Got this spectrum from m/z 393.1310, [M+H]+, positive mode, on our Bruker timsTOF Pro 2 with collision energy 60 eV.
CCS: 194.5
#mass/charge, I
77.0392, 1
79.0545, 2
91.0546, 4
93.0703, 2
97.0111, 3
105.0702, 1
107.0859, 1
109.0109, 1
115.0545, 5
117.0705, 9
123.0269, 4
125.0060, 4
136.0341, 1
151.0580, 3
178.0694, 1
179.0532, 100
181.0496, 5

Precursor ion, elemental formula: C19H25N2O3S2+
Assigned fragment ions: 179.0532 C10H11OS+, 125.0060 C6H5OS+, 91.0546 C7H7+
Q: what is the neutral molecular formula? C19H24N2O3S2
Functional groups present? amide; sulfonamide; benzene ring; thiophene
Canonical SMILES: CN(C)S(=O)(=O)c1ccccc1CNC(=O)c1cc2c(s1)CCCCC2
